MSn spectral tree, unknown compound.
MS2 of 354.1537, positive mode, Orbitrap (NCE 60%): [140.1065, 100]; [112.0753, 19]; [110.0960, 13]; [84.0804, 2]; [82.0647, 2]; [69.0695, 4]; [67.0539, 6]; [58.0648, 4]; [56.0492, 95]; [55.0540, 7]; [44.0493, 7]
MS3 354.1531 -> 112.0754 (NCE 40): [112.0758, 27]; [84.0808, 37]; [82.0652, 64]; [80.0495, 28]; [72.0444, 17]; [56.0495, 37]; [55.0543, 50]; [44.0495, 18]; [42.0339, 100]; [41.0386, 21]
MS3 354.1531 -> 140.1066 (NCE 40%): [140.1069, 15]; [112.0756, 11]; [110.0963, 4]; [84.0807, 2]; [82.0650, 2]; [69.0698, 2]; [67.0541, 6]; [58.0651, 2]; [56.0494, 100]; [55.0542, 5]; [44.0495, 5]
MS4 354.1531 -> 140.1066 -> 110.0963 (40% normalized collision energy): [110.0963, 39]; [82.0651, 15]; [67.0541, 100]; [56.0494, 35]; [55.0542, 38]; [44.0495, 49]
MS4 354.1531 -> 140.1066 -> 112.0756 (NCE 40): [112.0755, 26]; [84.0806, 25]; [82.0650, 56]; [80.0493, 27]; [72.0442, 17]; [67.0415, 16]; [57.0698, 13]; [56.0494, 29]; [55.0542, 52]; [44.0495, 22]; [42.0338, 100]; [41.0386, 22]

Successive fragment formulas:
C16H19F3N5O+ -(C10H9F3N4)-> C6H10NO+
C16H19F3N5O+ -(C8H5F3N4)-> C8H14NO+ -(CH2O)-> C7H12N+
C16H19F3N5O+ -(C8H5F3N4)-> C8H14NO+ -(C2H4)-> C6H10NO+
ADDUCT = [M+H]+
FORMULA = C16H18F3N5O
SMILES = FC(F)(F)c1ccc(-n2nnnc2CN2CCOC3(CCC3)C2)cc1
